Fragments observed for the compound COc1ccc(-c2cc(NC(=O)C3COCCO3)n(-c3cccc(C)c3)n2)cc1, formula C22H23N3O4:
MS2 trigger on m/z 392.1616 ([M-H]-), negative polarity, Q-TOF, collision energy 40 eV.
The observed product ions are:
High: [290.093 [C17H12N3O2-] 377.137 [C21H19N3O4-] 247.087 [C16H11N2O-]]
Mid: [392.163 [C22H22N3O4-] 156.033]
